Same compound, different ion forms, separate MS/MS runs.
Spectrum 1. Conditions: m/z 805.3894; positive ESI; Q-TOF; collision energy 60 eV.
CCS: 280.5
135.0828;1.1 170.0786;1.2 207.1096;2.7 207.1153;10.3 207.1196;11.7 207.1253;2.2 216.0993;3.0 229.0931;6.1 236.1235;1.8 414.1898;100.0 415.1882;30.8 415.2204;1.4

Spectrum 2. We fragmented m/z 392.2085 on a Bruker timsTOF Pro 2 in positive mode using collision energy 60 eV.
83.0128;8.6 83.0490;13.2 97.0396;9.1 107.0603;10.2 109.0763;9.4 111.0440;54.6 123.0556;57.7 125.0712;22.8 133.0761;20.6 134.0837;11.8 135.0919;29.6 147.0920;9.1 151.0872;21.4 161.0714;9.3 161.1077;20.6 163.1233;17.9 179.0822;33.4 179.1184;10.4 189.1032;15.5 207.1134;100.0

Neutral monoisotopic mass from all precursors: 391.2001 from 805.3894 as [2M+Na]+, 391.2012 from 392.2085 as [M+H]+.
1. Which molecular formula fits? C22H25N5O2
2. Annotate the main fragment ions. from the [2M+Na]+ precursor, 414.1898 C22H25N5NaO2+
3. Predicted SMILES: CCn1ccnc1C1OCCCC1C(=O)Nc1cc(C)nc(-c2ccccc2)n1
